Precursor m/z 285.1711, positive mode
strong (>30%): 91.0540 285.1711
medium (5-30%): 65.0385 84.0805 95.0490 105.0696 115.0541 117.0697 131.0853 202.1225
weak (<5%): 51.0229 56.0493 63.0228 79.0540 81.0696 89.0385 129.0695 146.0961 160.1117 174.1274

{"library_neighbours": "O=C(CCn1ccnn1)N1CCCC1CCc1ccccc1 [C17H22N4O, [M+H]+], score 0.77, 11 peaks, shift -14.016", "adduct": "[M+H]+", "neutral_mass": "284.1637", "candidate_formulas": "C16H20N4O (+0.4 ppm), C16H28S2 (+2.0 ppm), C8H24N6O3S (+2.7 ppm), C13H21FN4O2 (-3.6 ppm); 7 CHNOPSFCl formulas within 5 ppm", "formula": "C16H20N4O", "smiles": "Cn1nncc1C(=O)N1CCCC(C)(c2ccccc2)C1", "name": "3-methyl-1-(1-methyl-1H-1,2,3-triazole-5-carbonyl)-3-phenylpiperidine", "instrument": "Orbitrap ID-X, MSn scans merged into one pseudo-MS2", "collision_energy": "stepped or merged NCE 20/40/45/60"}
